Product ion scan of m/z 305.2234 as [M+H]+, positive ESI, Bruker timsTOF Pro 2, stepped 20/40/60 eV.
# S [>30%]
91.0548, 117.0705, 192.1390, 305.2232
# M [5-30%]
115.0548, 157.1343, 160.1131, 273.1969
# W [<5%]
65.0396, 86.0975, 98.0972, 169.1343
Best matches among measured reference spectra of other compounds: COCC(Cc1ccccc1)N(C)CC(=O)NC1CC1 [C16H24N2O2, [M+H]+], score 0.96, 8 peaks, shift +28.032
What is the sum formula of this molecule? C18H28N2O2
Chemical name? N-cyclopentyl-2-[(1-methoxy-3-phenylpropan-2-yl)(methyl)amino]acetamide
Predicted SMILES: COCC(Cc1ccccc1)N(C)CC(=O)NC1CCCC1
